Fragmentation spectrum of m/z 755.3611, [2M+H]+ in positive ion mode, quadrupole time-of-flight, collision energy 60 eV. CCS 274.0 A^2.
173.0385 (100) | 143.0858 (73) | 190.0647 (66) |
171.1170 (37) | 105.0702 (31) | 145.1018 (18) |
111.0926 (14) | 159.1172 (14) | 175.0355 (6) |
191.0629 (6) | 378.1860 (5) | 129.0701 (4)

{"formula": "C19H27N3O3S", "rdbe": "8", "smiles": "N(CC1(c2ccccc2C)CCOCC1)S(=O)(=O)c1c(C)nn(C)c1C", "name": "1,3,5-trimethyl-N-{[4-(2-methylphenyl)oxan-4-yl]methyl}-1H-pyrazole-4-sulfonamide"}
